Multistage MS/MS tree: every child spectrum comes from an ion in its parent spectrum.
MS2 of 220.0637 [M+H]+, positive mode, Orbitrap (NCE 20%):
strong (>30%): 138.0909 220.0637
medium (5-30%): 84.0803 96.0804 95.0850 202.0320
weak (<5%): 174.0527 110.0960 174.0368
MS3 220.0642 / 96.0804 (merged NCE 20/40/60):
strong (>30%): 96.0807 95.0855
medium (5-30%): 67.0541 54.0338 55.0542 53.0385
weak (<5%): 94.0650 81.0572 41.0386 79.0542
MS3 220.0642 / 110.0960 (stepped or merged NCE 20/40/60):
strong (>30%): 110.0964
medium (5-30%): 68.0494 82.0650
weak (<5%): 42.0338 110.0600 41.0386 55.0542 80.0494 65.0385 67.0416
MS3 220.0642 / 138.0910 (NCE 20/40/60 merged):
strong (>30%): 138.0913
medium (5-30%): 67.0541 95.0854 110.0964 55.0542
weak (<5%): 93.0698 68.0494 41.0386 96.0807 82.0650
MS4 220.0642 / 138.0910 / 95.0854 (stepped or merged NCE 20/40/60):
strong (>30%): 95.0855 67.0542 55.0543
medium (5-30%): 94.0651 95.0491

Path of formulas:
C8H14NO4S+, minus C2H4O4S gives C6H10N+
C8H14NO4S+, minus CH2O4S gives C7H12N+
C8H14NO4S+, minus H2O3S gives C8H12NO+, minus CHNO gives C7H11+
formula	C8H13NO4S
smiles	CC12CCCN1S(=O)(=O)C(C(=O)O)C2
